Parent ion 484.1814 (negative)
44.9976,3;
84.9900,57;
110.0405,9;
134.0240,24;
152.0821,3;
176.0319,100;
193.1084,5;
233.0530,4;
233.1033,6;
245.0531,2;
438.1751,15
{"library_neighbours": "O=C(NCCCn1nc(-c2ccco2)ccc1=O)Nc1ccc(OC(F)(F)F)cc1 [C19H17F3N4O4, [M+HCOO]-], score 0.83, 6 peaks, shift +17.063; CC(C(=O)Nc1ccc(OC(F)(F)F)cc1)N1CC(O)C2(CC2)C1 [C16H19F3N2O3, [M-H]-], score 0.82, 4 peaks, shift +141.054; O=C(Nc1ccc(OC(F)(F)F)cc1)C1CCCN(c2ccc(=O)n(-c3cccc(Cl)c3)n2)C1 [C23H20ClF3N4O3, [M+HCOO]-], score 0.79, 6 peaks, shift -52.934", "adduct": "[M+HCOO]-", "candidate_formulas": "C20H24F3N5O3 (+0.2 ppm), C17H33F4NO3S2 (-1.4 ppm), C22H28ClF2N3O2 (-1.4 ppm); 76 CHNOPSFCl formulas within 5 ppm", "formula": "C20H24F3N5O3", "neutral_losses": "CH2O2 (formic acid from the adduct) to 438.1751", "rdbe": "10", "smiles": "Cn1nc(C2CCN(CC(=O)Nc3ccc(OC(F)(F)F)cc3)CC2)n(C2CC2)c1=O", "instrument": "Orbitrap ID-X", "collision_energy": "NCE 60"}
